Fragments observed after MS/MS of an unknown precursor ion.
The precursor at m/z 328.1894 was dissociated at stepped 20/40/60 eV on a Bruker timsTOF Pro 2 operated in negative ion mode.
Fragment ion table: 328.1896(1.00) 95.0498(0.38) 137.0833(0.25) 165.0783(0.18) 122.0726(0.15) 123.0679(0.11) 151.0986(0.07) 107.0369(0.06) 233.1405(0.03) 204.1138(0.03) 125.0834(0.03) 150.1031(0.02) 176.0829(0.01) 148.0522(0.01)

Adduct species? [M-H]-. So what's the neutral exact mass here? 329.1964. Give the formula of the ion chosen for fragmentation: C16H22N7O-. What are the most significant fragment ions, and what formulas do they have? 233.1405 C12H17N4O-; 204.1138 C11H14N3O-; 165.0783 C7H9N4O-; 151.0986 C7H11N4-; 137.0833 C6H9N4-; 123.0679 C5H7N4-; 122.0726 C6H8N3-; 107.0369 C4H3N4-. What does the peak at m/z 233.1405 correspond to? C12H17N4O-. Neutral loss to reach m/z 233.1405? C4H5N3. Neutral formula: C16H23N7O. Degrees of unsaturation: 9. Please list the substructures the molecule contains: amide, tertiary amine, pyrazole. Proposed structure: CCn1nc(NC(=O)C2Cn3c(C)nnc3CN2C)cc1C1CC1.
